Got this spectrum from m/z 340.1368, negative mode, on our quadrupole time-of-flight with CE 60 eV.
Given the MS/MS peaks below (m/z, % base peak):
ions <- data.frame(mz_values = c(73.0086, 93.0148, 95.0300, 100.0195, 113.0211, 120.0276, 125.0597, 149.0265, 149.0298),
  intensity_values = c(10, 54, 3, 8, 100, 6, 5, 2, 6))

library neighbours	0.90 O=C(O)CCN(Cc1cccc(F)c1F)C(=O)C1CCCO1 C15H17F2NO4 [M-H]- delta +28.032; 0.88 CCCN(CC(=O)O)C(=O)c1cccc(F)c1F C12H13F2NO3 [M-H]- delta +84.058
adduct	[M-H]-
formula	C17H21F2NO4
precursor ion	C17H20F2NO4-
fragments	113.0211 C6H3F2-; 93.0148 C6H2F-; 73.0086 C6H-
rdbe	7
groups	carboxylic acid, amide, benzene ring, aryl fluoride
smiles	O=C(O)CCN(Cc1cccc(F)c1F)C(=O)CC1CCOCC1
name	3-{N-[(2,3-difluorophenyl)methyl]-2-(oxan-4-yl)acetamido}propanoic acid
